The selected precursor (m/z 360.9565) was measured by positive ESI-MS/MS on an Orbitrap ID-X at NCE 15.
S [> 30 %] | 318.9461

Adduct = [M+H]+
Formula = C12H9IO5
Groups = ester, phenol, benzene ring
Smiles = c1(OC(C)=O)cc(O)c(I)c2oc(C)cc(=O)c12
